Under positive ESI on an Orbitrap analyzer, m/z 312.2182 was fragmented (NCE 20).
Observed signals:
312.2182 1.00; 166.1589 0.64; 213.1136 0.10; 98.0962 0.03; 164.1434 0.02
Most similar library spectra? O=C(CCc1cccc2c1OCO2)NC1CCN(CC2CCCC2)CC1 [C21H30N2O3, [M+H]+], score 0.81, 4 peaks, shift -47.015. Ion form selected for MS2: [M+H]+. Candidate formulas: C18H25N5 (-0.2 ppm), C14H30FNO5 (+0.4 ppm), C10H29N7O2S (+1.9 ppm), C17H29NO4 (+4.1 ppm); 6 CHNOPSFCl formulas within 5 ppm. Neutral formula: C18H25N5. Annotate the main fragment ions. 213.1136 C12H13N4+; 166.1589 C11H20N+. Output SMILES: C1CCCC1CN1CCC(Nc2ncnc3cnccc23)CC1.
